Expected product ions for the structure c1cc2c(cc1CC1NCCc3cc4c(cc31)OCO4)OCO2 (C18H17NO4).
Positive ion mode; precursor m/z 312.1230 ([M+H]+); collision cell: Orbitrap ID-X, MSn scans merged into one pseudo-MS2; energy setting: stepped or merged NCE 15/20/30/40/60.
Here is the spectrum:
strong (>30%): 176.0705 312.1230
medium (5-30%): 91.0542 115.0540 117.0572 118.0650 119.0490 135.0438 143.0489 149.0596 161.0470 295.0966
